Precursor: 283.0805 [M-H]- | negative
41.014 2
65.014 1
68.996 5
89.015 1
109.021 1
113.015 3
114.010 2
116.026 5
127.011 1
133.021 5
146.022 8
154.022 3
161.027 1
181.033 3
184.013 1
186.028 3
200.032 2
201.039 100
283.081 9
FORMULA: C12H11F3N4O
FRAGMENTS: 201.039 C7H4F3N4-; 181.033 C7H3F2N4-; 116.026 C6H2N3-; 68.996 CF3-
SMILES: CC1CC1C(=O)Nc1n[nH]c2nc(C(F)(F)F)ccc12
INSTRUMENT: Orbitrap ID-X, MSn scans merged into one pseudo-MS2
COLLISION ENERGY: NCE 20/30/40/60 merged
